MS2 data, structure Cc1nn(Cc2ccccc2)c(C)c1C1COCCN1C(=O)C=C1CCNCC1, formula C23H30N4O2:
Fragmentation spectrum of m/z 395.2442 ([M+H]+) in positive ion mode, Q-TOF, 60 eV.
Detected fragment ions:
moderate [5 to 30%]:
67.056	79.056	84.044	94.065	96.083	122.097	124.075	125.074	134.097	136.073	167.118
intense [over 30%]:
86.060	91.054	95.049	150.092
CCS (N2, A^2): 189.8
